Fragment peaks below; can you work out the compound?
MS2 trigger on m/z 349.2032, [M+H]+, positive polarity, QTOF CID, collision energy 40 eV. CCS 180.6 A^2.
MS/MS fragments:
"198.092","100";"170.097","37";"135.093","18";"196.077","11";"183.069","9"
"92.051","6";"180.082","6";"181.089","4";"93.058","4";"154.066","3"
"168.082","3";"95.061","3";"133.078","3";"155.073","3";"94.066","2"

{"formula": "C21H24N4O", "smiles": "Cn1cc(C2CCCN2Cc2cccc(OCc3ccccn3)c2)cn1"}
